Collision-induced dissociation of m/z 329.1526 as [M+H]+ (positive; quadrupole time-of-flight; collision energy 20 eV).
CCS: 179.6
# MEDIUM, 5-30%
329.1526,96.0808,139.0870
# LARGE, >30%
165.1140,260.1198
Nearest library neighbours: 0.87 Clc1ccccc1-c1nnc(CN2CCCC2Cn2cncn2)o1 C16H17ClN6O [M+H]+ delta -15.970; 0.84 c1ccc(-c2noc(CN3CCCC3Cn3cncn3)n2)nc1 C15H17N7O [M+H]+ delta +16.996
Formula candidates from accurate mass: C16H17FN6O (+1.6 ppm), C12H26Cl2N4O2 (+6.2 ppm), C13H27ClFN2O2P (-9.0 ppm); 50 CHNOPSFCl formulas within 10 ppm
Empirical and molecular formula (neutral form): C16H17FN6O
Fragment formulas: 260.1198 C14H15FN3O+, 165.1140 C8H13N4+, 96.0808 C6H10N+
Structural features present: tertiary amine; benzene ring; pyrrolidine; aryl fluoride
Annotated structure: Fc1ccc(-c2nnc(CN3CCCC3Cn3cncn3)o2)cc1
